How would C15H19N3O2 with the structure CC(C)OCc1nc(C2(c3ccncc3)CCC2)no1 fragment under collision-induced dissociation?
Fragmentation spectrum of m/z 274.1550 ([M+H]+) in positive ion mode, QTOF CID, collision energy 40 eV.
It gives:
High [above 30% of base peak]	131.0612 [C8H7N2+], 246.1240 [C13H16N3O2+]
Mid [5-30%]	146.0719 [C8H8N3+], 147.0562 [C8H7N2O+], 204.0772 [C10H10N3O2+]
Low [below 5%]	104.0502 [C7H6N+], 105.0452 [C6H5N2+], 187.0744
Collision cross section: 173.9
